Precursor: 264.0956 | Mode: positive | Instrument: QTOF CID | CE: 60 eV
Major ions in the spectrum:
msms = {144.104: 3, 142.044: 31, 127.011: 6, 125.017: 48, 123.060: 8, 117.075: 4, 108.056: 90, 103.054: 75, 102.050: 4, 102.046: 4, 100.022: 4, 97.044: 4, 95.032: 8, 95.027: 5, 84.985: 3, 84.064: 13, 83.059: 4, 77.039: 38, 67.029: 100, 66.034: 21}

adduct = [M+H]+
diagnostic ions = 77.039 = phenyl
formula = C13H14FN3S
smiles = c1cc(C(C)Sc2nc(C)cc(N)n2)ccc1F
